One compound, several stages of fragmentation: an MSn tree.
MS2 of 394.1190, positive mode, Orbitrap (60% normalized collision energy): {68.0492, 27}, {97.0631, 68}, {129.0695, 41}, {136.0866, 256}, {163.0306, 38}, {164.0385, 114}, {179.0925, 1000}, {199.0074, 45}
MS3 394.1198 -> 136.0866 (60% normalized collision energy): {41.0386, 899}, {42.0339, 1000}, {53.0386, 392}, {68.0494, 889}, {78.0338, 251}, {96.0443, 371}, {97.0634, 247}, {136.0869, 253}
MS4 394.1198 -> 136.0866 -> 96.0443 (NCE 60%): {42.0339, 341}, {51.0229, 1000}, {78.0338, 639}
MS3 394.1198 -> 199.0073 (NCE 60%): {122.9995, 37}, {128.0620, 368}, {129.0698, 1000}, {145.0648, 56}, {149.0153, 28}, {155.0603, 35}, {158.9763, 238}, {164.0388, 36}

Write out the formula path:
C18H22Cl2N5O+ -(C11H12Cl2N2O)-> C7H10N3+
C18H22Cl2N5O+ -(C8H13N5O)-> C10H9Cl2+
Adduct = [M+H]+
Formula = C18H21Cl2N5O
Smiles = Cc1nc2n(n1)CC(NC(=O)N1CCCC1c1ccc(Cl)c(Cl)c1)CC2
Name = 2-(3,4-dichlorophenyl)-N-{2-methyl-5H,6H,7H,8H-[1,2,4]triazolo[1,5-a]pyridin-6-yl}pyrrolidine-1-carboxamide
